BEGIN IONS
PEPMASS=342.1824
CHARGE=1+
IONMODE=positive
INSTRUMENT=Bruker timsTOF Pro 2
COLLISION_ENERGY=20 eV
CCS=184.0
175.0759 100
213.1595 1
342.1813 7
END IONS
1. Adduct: [M+H]+
2. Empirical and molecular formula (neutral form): C19H23N3O3
3. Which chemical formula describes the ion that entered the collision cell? C19H24N3O3+
4. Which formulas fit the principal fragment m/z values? 175.0759 C11H11O2+
5. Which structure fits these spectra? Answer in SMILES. COc1ccc(C(=O)N2CCCC(c3nc(C)no3)C2)cc1C1CC1
